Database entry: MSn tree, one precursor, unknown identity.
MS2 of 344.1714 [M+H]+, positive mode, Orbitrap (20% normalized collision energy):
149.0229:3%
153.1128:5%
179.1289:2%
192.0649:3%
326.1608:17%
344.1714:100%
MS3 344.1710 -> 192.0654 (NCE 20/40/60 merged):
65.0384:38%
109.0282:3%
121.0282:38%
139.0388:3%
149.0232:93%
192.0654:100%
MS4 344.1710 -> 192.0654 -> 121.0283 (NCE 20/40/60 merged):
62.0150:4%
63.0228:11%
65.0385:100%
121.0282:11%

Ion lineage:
C17H22N5O3+ -(C7H12N4)-> C10H10NO3+ -(C3H5NO)-> C7H5O2+
1. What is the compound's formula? C17H21N5O3
2. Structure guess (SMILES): c1(NCCNC(=O)c2ccc3c(c2)OCO3)cc(NCC)nc(C)n1
